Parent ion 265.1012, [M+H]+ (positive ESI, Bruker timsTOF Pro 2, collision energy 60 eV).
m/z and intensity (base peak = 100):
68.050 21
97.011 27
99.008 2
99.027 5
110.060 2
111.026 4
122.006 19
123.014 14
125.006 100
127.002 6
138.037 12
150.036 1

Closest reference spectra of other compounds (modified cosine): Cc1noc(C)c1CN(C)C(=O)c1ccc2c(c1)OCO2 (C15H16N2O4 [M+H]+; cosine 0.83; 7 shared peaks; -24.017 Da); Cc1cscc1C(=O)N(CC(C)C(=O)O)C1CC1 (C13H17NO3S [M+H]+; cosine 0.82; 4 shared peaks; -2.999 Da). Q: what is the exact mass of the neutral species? 264.0932. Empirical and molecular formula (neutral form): C13H16N2O2S. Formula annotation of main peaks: 125.006 C6H5OS+, 97.011 C5H5S+, 68.050 C4H6N+. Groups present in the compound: amide; thiophene. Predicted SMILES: c1(C)noc(C)c1CN(C)C(=O)c1ccc(C)s1.
